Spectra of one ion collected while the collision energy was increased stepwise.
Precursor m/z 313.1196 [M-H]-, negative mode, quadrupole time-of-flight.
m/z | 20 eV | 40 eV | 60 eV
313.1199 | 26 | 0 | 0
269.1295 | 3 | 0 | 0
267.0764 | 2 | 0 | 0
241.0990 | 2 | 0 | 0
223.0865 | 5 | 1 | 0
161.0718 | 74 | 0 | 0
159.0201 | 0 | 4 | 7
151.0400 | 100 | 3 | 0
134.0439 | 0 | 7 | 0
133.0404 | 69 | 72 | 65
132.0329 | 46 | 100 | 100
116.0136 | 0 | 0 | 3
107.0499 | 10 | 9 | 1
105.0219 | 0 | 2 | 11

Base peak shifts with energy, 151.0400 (C8H7O3-) first, then 132.0329 (C7H4N2O-) at the top of the ramp.
Q: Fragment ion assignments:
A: 161.0718 C9H9N2O-, 151.0400 C8H7O3-, 133.0404 C7H5N2O-, 132.0329 C7H4N2O-, 105.0219 C6H3NO-
Q: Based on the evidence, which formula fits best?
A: C17H18N2O4
Q: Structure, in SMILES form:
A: CCOc1ccc(C#N)cc1NC(=O)C1CC=CCC1C(=O)O
